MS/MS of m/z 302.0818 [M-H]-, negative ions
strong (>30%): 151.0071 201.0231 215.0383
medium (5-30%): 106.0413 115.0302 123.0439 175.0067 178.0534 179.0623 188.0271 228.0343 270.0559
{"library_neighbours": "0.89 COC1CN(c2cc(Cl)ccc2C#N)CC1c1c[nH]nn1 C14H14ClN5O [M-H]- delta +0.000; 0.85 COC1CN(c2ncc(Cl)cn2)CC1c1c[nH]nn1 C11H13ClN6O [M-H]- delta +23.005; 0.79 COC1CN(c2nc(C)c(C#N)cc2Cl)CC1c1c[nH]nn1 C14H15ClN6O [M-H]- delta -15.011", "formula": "C14H14ClN5O", "precursor_ion": "C14H13ClN5O-", "fragments": "270.0559 C13H9ClN5-; 228.0343 C12H7ClN3-; 215.0383 C12H8ClN2-; 201.0231 C11H6ClN2-; 179.0623 C12H7N2-; 175.0067 C9H4ClN2-; 151.0071 C7H4ClN2-; 115.0302 C7H3N2-", "smiles": "c1(C2CN(c3ccc(C#N)c(Cl)c3)CC2OC)c[nH]nn1", "name": "2-chloro-4-[(3S,4S)-3-methoxy-4-(1H-1,2,3-triazol-4-yl)pyrrolidin-1-yl]benzonitrile", "instrument": "Bruker timsTOF Pro 2", "collision_energy": "40 eV", "ccs": "174.8"}
